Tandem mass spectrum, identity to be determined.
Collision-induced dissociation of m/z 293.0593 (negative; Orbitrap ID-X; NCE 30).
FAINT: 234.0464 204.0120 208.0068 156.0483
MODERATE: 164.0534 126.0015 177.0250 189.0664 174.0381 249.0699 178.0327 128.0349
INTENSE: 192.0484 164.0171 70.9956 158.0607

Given [M-H]-, one obtains M = 293.0593 + 1.0073 = 294.0666 Da.
With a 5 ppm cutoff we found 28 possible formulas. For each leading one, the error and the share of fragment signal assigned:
C8H15ClN6O2S 0.0 ppm, 47%
C11H16F2N2OS2 -2.2 ppm, 83%
C13H14N2O4S -2.9 ppm, 100%
C7H13F3N2O7 -3.1 ppm, 59%
Fragment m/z 249.0699 (C12H13N2O2S-) is derivable from C13H14N2O4S only; C11H16F2N2OS2 lacks the atoms for it.
The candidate C13H14N2O4S wins on explained fragment intensity; error -2.9 ppm, RDBE 8.
Major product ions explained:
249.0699 C12H13N2O2S-, loss of carbon dioxide (CO2)
234.0464 C11H10N2O2S-, loss of C2H3O2
164.0171 C8H6NOS-, loss of C5H7NO3
128.0349 C5H6NO3-, loss of C8H7NOS
126.0015 C5H4NOS-, loss of C8H9NO3
These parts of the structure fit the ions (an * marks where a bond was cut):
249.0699 *C(C)N(C)C(=O)c1nc(-c2ccco2)sc1C
164.0171 *c1nc(-c2ccco2)sc1C
128.0349 *C(=O)N(C)C(C)C(=O)O
126.0015 *C(=O)c1nc(*)sc1C
Assigned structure Cc1sc(-c2ccco2)nc1C(=O)N(C)C(C)C(=O)O; molecular formula C13H14N2O4S.
